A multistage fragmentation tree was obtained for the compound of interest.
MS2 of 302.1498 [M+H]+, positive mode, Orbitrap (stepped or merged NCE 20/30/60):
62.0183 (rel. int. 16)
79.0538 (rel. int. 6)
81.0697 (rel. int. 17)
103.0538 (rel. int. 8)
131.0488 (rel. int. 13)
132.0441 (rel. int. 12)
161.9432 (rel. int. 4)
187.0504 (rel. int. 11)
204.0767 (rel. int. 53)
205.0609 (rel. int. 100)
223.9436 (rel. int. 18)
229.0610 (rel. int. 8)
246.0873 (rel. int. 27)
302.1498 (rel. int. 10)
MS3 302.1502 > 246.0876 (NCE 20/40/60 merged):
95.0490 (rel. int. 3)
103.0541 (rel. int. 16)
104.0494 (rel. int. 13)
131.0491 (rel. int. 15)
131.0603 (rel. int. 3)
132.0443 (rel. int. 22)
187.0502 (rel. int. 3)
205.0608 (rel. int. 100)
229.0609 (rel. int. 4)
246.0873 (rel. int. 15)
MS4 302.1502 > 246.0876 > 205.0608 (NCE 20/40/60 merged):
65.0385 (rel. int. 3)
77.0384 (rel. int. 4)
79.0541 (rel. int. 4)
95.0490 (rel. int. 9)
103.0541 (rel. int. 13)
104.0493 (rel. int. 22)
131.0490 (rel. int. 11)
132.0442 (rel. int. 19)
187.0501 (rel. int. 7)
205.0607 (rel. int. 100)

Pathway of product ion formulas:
C16H20N3O3+ -(C4H8)-> C12H12N3O3+ -(C2H3N)-> C10H9N2O3+
FORMULA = C16H19N3O3
SMILES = CC1(C)CC(NC(=O)c2cc(-c3ccccc3O)n[nH]2)CO1
